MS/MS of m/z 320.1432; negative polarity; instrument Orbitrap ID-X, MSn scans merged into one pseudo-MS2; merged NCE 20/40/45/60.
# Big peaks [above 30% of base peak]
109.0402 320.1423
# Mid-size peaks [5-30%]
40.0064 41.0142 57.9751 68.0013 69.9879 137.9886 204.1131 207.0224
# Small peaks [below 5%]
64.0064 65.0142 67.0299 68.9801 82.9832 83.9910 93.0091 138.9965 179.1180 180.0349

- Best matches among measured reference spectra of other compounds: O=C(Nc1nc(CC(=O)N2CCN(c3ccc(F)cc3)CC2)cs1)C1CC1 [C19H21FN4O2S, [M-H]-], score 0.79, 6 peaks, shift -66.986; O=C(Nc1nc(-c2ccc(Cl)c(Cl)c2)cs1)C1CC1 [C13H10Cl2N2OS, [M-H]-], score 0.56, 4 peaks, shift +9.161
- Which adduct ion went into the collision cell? [M-H]-
- Neutral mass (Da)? 321.1511
- Candidate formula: C16H23N3O2S
- Fragment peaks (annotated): 207.0224 C9H7N2O2S-, 138.9965 C5H3N2OS-, 137.9886 C5H2N2OS-
- Loss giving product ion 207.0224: C7H15N
- Calculate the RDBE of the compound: 7
- Annotation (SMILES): CCC1CCCCN1C(=O)Cc1csc(NC(=O)C2CC2)n1
